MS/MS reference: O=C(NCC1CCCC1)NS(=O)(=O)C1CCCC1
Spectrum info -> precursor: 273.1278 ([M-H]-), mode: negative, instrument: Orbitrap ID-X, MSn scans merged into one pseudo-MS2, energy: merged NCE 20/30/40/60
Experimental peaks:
above 30% of base peak: 61.9704 [NOS-]; 63.9624 [O2S-]; 78.9732 [HNO2S-]; 79.9809 [H2NO2S-]; 148.0435 [C5H10NO2S-]; 273.1279 [C12H21N2O3S-]
